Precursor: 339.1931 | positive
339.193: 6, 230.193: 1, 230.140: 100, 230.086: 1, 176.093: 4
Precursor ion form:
[M+H]+
Formulas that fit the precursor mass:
C18H22N6O (+0.9 ppm), C14H27FN2O6 (+1.5 ppm), C23H24F2 (+3.6 ppm), C16H32FO2PS (+4.0 ppm), C13H22F4N6 (+4.8 ppm); 20 CHNOPSFCl formulas within 5 ppm
Top-ranked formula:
C18H22N6O
Resolved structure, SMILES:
Cc1cccc(OCC2CCCN(c3ncnc4c3ncn4C)C2)n1
MS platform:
Orbitrap ID-X
Collision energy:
NCE 20
